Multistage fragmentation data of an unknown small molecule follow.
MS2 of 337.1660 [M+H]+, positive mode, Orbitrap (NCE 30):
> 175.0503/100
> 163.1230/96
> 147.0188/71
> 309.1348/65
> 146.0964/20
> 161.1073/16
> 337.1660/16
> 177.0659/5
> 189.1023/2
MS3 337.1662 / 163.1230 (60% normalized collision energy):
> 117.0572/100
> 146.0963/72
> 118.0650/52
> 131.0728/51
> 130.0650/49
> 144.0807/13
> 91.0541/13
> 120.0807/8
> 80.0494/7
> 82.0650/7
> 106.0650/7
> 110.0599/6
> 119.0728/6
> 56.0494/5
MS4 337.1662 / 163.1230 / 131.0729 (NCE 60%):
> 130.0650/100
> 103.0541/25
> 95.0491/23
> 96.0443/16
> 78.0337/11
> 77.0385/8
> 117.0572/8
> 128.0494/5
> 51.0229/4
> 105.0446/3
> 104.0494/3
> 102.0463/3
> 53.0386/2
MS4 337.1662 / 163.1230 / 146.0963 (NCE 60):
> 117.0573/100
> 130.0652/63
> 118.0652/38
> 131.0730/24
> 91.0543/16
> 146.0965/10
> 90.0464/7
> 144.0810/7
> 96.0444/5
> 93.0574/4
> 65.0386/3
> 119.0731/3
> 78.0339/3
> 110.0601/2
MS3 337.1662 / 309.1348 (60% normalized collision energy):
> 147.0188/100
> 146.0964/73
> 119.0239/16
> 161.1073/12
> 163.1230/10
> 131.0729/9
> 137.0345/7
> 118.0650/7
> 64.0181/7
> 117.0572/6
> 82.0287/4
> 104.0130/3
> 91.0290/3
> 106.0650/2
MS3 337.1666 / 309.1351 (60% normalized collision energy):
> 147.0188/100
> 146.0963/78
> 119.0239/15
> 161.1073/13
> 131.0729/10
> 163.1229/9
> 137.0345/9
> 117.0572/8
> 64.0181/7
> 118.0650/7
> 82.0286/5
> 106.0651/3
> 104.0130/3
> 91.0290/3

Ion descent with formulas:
C19H21N4O2+, minus C9H6N2O2 gives C10H15N2+, minus CH6N gives C9H9N+
C19H21N4O2+, minus C9H6N2O2 gives C10H15N2+, minus H3N gives C10H12N+
C19H21N4O2+, minus C2H4 gives C17H17N4O2+
C19H21N4O2+, minus C2H4 gives C17H17N4O2+
formula	C19H20N4O2
smiles	CCc1noc2ncc(C(=O)N3CCC(c4ccccn4)CC3)cc12
